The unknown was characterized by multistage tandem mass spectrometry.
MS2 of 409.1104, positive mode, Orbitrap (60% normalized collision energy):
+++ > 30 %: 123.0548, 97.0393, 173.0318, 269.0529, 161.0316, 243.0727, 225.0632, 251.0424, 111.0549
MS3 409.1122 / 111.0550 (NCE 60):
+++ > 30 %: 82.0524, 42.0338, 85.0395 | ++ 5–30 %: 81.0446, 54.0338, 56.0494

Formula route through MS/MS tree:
C18H16F3N4O4+, minus C13H9F3N2O3 gives C5H7N2O+
Adduct	[M+H]+
Formula	C18H15F3N4O4
Smiles	O=C1C=CN(c2c(F)cc(N3CC(CNc4ccon4)OC3=O)c(F)c2F)CC1
Name	Contezolid
